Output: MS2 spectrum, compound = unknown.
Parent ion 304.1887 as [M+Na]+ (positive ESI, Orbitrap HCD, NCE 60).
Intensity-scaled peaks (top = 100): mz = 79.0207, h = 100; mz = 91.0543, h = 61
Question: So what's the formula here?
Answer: C16H27NO3
Question: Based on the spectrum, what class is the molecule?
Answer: Organoheterocyclic compounds > Pyrrolidines > N-acylpyrrolidines
Question: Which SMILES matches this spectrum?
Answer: C(=O)(CCCCC=CC)C(C)C(=O)N1CCCC1CO
Question: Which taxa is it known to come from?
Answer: Penicillium citrinum
